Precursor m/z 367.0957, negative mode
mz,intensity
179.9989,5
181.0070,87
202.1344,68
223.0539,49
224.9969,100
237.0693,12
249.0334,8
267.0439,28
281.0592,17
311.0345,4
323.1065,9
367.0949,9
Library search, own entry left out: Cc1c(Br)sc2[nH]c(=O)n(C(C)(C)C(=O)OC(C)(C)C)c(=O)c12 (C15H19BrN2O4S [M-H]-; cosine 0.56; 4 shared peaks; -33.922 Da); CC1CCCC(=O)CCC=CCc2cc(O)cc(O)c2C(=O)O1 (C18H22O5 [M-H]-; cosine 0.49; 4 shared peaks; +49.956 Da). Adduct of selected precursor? [M-H]-. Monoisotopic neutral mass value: 368.1042. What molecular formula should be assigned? C16H20N2O6S. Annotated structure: Cc1c(C(=O)O)sc2[nH]c(=O)n(C(C)(C)C(=O)OC(C)(C)C)c(=O)c12. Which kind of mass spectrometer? Orbitrap ID-X. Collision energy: 45% (normalized).
